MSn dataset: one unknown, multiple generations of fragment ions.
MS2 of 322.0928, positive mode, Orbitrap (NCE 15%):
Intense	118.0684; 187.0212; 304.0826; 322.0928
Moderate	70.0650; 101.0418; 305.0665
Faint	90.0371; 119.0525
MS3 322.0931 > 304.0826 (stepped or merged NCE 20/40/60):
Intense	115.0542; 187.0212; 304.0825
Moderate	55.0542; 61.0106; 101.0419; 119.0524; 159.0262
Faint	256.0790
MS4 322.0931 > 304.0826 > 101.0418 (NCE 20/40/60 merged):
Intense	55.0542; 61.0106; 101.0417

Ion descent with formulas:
C16H20NO2S2+ -(H2O)-> C16H18NOS2+ -(C11H9NOS)-> C5H9S+
{"adduct": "[M+H]+", "formula": "C16H19NO2S2", "smiles": "CSCCC(O)CNC(=O)c1ccc(-c2ccsc2)cc1"}
